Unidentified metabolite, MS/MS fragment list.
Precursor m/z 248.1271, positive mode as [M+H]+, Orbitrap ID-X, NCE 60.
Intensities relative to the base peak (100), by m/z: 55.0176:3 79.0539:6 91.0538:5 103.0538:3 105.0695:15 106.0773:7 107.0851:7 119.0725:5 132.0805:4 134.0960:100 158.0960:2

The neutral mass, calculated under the [M+H]+ assumption, is 248.1271 - 1.0073 = 247.1198 Da.
6 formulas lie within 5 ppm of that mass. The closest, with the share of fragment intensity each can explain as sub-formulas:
C8H18N5O2P 0.0 ppm, 98%
C7H14FN7O2 +2.1 ppm, 100%
C12H19F2NS -3.3 ppm, 93%
C14H17NO3 -4.1 ppm, 100%
Rather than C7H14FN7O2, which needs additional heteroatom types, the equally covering C14H17NO3 is selected (-4.1 ppm, RDBE 7).
Fragments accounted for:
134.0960 C9H12N+, loss of C5H6O3
132.0805 C9H10N+, loss of C5H8O3
119.0725 C8H9N+, loss of C6H9O3
107.0851 C8H11+, loss of C6H7NO3
106.0773 C8H10+, loss of C6H8NO3
105.0695 C8H9+, loss of C6H9NO3
91.0538 C7H7+, loss of C7H11NO3
55.0176 C3H3O+, loss of C11H15NO2
Substructure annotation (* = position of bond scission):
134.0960 *CN(*)c1ccc(C)c(C)c1
132.0805 *CN(*)c1ccc(C)c(C)c1
119.0725 *N(*)c1ccc(C)c(C)c1
107.0851 *c1ccc(C)c(C)c1
Structure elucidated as Cc1ccc(N2CC(C(=O)O)CCC2=O)cc1C; its formula is C14H17NO3.
Stereochemistry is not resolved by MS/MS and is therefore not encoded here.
